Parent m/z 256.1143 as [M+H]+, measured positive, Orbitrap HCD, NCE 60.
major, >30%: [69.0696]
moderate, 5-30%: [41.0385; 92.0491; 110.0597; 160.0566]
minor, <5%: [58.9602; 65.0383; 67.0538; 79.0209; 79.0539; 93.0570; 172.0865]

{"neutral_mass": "255.1071", "formula": "C13H15F2NO2", "fragments": "160.0566 C7H8F2NO+; 110.0597 C6H8NO+; 92.0491 C6H6N+; 69.0696 C5H9+; 41.0385 C3H5+", "smiles": "O=C(Nc1ccc(OC(F)F)cc1)C1CCCC1"}
